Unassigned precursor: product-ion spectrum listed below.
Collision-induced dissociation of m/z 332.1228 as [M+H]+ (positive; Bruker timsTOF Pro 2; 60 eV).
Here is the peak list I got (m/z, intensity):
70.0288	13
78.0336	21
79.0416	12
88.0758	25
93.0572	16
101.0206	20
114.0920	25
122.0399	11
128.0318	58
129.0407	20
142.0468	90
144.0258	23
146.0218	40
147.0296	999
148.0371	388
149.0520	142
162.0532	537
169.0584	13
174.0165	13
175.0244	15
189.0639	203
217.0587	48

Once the [M+H]+ adduct is accounted for, M = 332.1228 - 1.0073 = 331.1155 Da.
At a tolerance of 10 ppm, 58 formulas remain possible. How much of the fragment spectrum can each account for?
C14H16F3N3O3 +3.5 ppm, 100%
C12H13N9O3 +4.2 ppm, 100%
C10H15F2N9S +4.8 ppm, 100%
C12H21N5O2S2 +5.6 ppm, 100%
C14H16F3N3O3 or C12H13N9O3? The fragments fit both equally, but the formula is C14H16F3N3O3 (+3.5 ppm, RDBE 7).
What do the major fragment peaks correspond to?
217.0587 C9H8F3N2O+, loss of C5H9NO2
189.0639 C8H8F3N2+, loss of C6H9NO3
148.0371 C6H5F3N+, loss of C8H12N2O3
147.0296 C6H4F3N+, loss of C8H13N2O3
146.0218 C6H3F3N+, loss of C8H14N2O3
Possible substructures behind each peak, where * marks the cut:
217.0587 *C(C)NC(=O)c1ccncc1C(F)(F)F
148.0371 *c1ccncc1C(F)(F)F
147.0296 *c1ccncc1C(F)(F)F
146.0218 *c1ccncc1C(F)(F)F
The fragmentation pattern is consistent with CC(NC(=O)c1ccncc1C(F)(F)F)C(=O)N1CCOCC1, formula C14H16F3N3O3.
